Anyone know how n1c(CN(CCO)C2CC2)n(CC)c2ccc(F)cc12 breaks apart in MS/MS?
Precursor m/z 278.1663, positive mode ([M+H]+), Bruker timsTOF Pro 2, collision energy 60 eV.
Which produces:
S, above 30% of base peak: 83.030, 95.030, 109.046 [C7H6F+], 110.041, 122.041, 136.051, 137.052 [C7H6FN2+], 149.052 [C8H6FN2+]
M, 5-30%: 70.065 [C4H8N+], 114.093 [C6H12NO+], 135.049, 151.066 [C8H8FN2+], 161.052 [C9H6FN2+], 162.060 [C9H7FN2+], 175.067 [C10H8FN2+], 177.083 [C10H10FN2+]
CCS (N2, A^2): 161.9
